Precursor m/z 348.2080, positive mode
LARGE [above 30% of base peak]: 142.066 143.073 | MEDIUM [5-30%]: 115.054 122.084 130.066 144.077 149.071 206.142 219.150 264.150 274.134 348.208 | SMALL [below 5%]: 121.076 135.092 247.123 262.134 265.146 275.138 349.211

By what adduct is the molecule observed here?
[M+H]+
Suggest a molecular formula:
C22H25N3O
What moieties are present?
amide, aniline nitrogen, benzene ring, pyridine
Putative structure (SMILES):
Cc1ccc(NCc2cnc3ccccc3c2)cc1NC(=O)C(C)(C)C
Instrument:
Bruker timsTOF Pro 2
Energy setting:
40 eV
CCS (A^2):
182.7
